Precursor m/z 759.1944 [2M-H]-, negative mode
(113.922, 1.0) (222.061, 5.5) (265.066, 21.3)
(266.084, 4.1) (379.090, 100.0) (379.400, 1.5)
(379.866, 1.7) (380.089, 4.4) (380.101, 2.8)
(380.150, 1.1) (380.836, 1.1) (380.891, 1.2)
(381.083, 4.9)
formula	C18H18F2N2O3S
precursor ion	C36H35F4N4O6S2-
instrument	Bruker timsTOF Pro 2
collision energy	60 eV
ccs	256.0
